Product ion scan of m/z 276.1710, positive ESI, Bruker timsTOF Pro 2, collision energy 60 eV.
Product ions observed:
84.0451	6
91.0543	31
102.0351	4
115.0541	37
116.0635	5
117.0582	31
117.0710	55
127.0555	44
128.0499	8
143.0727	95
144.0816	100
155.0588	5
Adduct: [M+H]+
Formula: C15H21N3O2
Precursor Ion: C15H22N3O2+
Fragments: 144.0816 C10H10N+, 143.0727 C10H9N+, 127.0555 C10H7+, 117.0582 C8H7N+, 115.0541 C9H7+
Groups: amide, methoxy, primary amine, benzene ring, indole
Smiles: COC(CN)CC(=O)NCCc1c[nH]c2ccccc12
